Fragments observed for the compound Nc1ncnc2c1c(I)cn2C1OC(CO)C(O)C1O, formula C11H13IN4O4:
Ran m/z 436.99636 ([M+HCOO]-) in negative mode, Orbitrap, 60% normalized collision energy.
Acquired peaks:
**5-30%** 44.99776
**above 30% of base peak** 126.90469; 258.94797
